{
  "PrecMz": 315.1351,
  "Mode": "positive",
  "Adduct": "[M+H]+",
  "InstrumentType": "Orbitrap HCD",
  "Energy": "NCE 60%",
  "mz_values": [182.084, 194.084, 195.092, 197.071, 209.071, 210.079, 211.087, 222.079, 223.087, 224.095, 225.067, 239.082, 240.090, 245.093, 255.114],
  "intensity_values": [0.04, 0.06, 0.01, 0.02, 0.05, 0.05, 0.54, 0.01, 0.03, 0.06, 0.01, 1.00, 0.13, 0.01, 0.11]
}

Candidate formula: C17H18N2O4
Structural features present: ester, methoxy, benzene ring, pyridine, indole
Resolved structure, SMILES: CCc1c(C(=O)OC)ncc2[nH]c3cc(OC)c(OC)cc3c12
What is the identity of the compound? DMCM
